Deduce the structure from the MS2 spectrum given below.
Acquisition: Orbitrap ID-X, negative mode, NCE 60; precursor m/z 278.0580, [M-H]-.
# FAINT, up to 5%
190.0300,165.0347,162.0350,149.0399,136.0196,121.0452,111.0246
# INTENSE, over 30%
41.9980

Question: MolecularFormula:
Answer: C12H10FN3O4
Question: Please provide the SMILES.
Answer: N1C(=O)NC2(CC(C(N)=O)Oc3ccc(F)cc32)C1=O
Question: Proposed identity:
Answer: Fidarestat
